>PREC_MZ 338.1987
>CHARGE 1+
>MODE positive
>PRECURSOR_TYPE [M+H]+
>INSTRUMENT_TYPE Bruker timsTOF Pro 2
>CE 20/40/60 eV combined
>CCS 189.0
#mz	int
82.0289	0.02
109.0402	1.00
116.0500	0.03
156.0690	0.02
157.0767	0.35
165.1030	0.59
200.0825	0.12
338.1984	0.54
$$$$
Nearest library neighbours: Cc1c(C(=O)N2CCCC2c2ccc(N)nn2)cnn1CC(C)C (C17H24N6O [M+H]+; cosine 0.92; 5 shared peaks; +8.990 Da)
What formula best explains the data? C19H23N5O
Hydrogen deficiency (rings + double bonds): 11
Structural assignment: Cc1c(C(=O)NCc2ccccc2-c2ncc[nH]2)cnn1CC(C)C
